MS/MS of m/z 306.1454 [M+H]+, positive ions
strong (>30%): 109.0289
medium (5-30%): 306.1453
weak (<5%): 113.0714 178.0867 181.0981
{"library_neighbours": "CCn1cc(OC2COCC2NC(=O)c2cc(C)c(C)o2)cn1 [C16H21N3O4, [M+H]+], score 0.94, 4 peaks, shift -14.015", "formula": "C15H19N3O4", "fragments": "181.0981 C9H13N2O2+, 109.0289 C6H5O2+", "rdbe": "8", "smiles": "O1CC(NC(=O)c2ccoc2C)C(Oc2cnn(CC)c2)C1", "instrument": "Bruker timsTOF Pro 2", "collision_energy": "20/40/60 eV combined", "ccs": "169.4"}
